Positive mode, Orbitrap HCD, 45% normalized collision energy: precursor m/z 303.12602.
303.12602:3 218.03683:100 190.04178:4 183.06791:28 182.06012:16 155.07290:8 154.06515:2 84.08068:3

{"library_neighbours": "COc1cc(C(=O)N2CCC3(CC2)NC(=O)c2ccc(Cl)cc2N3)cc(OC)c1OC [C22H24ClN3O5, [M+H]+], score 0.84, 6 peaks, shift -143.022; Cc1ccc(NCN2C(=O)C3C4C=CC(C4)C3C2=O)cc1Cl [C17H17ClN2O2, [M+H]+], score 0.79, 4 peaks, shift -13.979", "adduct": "[M+H]+", "formula": "C17H19ClN2O", "diagnostic_ions": "84.08068 = tetrahydropyridinium (piperidine type)", "smiles": "c1ccc(Oc2ncccc2CN2CCCCC2)c(Cl)c1"}
